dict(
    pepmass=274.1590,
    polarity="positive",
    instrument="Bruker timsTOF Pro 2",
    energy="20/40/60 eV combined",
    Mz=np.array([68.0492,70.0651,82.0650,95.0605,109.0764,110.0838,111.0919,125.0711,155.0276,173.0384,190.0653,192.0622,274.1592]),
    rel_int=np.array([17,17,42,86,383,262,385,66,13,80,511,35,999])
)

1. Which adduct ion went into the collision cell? [M+H]+
2. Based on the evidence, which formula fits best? C12H23N3O2S
3. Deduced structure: c1(C)c(S(=O)(=O)NC(C)C(C)(C)C)c(C)nn1C
